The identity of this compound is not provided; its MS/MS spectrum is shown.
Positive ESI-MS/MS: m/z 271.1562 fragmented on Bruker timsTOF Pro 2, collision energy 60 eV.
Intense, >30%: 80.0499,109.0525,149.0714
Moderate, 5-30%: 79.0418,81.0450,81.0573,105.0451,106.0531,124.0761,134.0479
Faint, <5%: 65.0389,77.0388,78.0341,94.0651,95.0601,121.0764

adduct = [M+H]+
formula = C15H18N4O
smiles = CCc1cnccc1NC(=O)c1cc(C2CC2)n(C)n1
